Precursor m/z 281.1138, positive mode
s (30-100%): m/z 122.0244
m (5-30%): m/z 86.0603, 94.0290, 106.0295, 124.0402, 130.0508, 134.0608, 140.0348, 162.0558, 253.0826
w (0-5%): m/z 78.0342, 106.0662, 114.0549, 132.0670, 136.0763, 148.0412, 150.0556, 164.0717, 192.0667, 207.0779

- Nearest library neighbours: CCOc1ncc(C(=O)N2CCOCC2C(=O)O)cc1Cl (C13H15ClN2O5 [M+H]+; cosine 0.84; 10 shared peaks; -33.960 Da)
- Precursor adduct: [M+H]+
- neutral_monoisotopic_mass: 280.1059
- Empirical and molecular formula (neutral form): C13H16N2O5
- Rings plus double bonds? 7
- Functional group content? carboxylic acid; amide; pyridine; morpholine
- Predicted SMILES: CCOc1ccc(C(=O)N2CCOCC2C(=O)O)cn1
- Instrument: Bruker timsTOF Pro 2
- Which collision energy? 40 eV
- CCS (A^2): 165.7
